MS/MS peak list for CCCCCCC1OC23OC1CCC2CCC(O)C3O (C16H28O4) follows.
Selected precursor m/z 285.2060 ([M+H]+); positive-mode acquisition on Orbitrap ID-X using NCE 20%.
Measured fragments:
strong (>30%): 121.101 [C9H13+] 161.133 [C12H17+] 179.143 [C12H19O+] 197.154 [C12H21O2+] 217.159 [C15H21O+] 235.170 [C15H23O2+] 253.180 [C15H25O3+]
medium (5-30%): 57.034 [C3H5O+] 125.096 [C8H13O+] 149.096 [C10H13O+] 189.164 [C14H21+] 249.185 [C16H25O2+]
